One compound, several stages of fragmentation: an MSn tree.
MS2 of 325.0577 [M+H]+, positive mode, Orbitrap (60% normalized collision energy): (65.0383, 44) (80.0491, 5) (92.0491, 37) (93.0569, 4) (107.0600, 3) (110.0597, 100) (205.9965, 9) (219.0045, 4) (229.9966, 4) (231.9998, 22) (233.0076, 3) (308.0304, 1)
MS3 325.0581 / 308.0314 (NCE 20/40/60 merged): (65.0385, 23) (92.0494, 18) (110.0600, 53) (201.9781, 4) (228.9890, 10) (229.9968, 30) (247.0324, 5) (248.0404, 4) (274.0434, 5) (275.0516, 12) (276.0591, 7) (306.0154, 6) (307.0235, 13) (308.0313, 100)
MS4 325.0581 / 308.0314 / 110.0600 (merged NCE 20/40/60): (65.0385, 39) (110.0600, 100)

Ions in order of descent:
C16H13N4S2+, minus H3N gives C16H10N3S2+
Question: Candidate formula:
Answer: C16H12N4S2
Question: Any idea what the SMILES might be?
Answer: c1ccc(CNc2ncnc3scc(-c4cccs4)c23)nc1
